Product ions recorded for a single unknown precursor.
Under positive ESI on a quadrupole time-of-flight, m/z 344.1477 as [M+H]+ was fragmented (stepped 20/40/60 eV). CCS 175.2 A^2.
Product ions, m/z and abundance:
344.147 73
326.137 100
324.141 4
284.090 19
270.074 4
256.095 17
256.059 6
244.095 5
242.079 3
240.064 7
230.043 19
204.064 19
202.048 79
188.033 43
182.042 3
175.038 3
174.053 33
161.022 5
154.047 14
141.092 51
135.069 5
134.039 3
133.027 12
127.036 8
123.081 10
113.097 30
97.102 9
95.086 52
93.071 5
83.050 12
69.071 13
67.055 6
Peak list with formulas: 326.137 C17H19F3NO2+; 202.048 C9H7F3NO+; 95.086 C7H11+
Peak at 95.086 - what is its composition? C7H11+
Which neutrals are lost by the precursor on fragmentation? H2O (water) to 326.137
Deduce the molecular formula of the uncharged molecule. C17H20F3NO3
Which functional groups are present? amide, benzene ring, trifluoromethyl
Structure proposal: C(=O)(C1CC(C)OC(C)C1)N1CCOc2ccc(C(F)(F)F)cc21
What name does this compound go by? 4-(2,6-dimethyloxane-4-carbonyl)-6-(trifluoromethyl)-3,4-dihydro-2H-1,4-benzoxazine
